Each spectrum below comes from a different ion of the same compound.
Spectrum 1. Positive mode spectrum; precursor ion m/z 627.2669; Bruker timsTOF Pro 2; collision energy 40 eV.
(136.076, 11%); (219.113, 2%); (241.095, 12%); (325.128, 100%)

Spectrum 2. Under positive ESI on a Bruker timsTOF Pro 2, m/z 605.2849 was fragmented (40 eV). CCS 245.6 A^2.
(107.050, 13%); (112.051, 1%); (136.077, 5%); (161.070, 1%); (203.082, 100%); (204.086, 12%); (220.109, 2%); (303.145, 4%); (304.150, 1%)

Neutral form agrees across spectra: 302.1388 from 627.2669 as [2M+Na]+, 302.1388 from 605.2849 as [2M+H]+.
1. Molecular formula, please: C15H18N4O3
2. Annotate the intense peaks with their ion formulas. from the [2M+Na]+ precursor, 325.128 C15H18N4NaO3+; 241.095 C12H14N2NaO2+; 136.076 C8H10NO+
3. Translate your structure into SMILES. N(C(=O)NC(c1noc(C)n1)c1ccccc1OC)C1CC1
